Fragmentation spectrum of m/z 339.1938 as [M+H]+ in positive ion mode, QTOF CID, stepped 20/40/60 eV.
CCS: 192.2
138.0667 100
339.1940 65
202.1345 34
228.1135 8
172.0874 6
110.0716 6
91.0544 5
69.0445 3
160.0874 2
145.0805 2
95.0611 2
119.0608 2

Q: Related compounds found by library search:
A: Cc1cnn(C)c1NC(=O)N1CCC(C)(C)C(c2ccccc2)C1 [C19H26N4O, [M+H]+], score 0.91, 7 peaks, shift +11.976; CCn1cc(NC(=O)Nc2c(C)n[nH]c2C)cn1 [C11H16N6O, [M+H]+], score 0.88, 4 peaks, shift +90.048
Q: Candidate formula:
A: C18H22N6O
Q: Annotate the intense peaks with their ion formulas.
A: 228.1135 C13H14N3O+; 202.1345 C12H16N3+; 138.0667 C6H8N3O+
Q: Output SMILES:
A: Cc1cc(NC(=O)c2nc(C)n(-c3ccccc3C(C)C)n2)n(C)n1
